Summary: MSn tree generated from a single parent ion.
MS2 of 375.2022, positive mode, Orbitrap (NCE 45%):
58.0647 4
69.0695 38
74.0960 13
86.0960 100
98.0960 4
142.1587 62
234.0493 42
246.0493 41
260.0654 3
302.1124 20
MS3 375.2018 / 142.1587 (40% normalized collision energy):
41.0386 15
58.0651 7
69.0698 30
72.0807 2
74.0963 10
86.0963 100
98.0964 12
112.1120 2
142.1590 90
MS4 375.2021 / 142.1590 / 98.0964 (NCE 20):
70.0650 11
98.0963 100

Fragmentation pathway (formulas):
C20H28FN4S+, minus C11H8FN3S gives C9H20N+, minus C3H8 gives C6H12N+
1. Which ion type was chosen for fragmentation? [M+H]+
2. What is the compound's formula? C20H27FN4S
3. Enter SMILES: C(C)(CCCN(CC)CC)Nc1c(C#N)c(SC)nc2ccc(F)cc12
